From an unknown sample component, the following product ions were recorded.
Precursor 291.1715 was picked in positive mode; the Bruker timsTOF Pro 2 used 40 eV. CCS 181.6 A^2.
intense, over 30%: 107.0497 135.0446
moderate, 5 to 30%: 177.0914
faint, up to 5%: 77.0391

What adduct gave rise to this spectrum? [M+H]+. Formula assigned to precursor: C16H23N2O3+. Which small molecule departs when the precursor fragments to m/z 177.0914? C5H10N2O. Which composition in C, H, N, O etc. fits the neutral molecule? C16H22N2O3. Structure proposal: CC(C)OC(=O)c1ccc(CN2CCNC(=O)CC2)cc1.
